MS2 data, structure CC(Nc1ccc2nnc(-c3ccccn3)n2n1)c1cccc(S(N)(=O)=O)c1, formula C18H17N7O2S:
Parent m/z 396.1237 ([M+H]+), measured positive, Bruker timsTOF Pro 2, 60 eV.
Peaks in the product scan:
- 213.089	100
- 103.055	69
- 105.045	46
- 104.062	39
- 77.039	23
- 105.070	22
- 78.034	21
- 186.079	12
Collision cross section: 187.6
